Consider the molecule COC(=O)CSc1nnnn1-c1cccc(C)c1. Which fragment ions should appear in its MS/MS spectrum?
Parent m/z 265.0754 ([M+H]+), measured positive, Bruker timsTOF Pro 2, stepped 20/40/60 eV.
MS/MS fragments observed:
(177.048; 1.000)
(164.040; 0.666)
(163.033; 0.621)
(131.061; 0.545)
(222.059; 0.522)
(133.076; 0.419)
(132.068; 0.404)
(91.055; 0.363)
